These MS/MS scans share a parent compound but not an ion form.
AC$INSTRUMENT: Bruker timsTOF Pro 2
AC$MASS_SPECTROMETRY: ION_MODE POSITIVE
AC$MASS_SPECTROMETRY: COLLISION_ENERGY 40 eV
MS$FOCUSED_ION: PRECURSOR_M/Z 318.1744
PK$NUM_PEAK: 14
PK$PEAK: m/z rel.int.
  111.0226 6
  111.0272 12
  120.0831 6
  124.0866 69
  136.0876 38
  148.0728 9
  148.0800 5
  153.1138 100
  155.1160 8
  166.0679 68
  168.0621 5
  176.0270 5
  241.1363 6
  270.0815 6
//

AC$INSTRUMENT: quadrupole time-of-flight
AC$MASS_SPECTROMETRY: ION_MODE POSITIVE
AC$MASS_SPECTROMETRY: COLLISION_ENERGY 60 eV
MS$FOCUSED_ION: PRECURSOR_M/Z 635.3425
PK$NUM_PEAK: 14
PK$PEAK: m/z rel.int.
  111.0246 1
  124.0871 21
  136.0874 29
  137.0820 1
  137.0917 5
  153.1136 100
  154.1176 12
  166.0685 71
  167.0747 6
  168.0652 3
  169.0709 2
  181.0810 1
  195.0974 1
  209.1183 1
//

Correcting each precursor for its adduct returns 317.1671 from 318.1744 as [M+H]+; 317.1676 from 635.3425 as [2M+H]+.
- Proposed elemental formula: C16H23N5S
- Label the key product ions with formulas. from the [2M+H]+ precursor, 166.0685 C9H12NS+; 153.1136 C7H13N4+; 136.0874 C7H10N3+; 124.0871 C6H10N3+
- Which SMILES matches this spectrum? CCc1nc2c(s1)C(NCc1nnc3n1CCCC3)CCC2
